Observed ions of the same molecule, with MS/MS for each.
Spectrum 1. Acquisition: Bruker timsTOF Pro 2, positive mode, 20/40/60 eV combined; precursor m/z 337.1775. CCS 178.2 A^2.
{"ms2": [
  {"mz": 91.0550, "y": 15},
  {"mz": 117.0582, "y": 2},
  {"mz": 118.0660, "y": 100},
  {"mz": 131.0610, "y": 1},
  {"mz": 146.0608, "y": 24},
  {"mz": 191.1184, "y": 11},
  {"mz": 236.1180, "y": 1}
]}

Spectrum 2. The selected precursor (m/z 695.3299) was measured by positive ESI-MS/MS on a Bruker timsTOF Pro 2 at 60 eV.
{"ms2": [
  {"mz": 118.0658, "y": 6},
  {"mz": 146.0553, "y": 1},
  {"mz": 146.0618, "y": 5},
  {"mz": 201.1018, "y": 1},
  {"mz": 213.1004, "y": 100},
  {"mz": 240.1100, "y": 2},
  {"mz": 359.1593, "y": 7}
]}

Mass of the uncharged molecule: 336.1702 from 337.1775 as [M+H]+; 336.1703 from 695.3299 as [2M+Na]+.
{"formula": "C18H20N6O", "fragments": "from the [M+H]+ precursor, 191.1184 C11H15N2O+; 146.0608 C9H8NO+; 118.0660 C8H8N+; 91.0550 C7H7+", "smiles": "CN(C)C(=O)Cc1ccccc1NCc1nnnn1-c1ccccc1", "name": "N,N-dimethyl-2-(2-{[(1-phenyl-1H-1,2,3,4-tetrazol-5-yl)methyl]amino}phenyl)acetamide"}
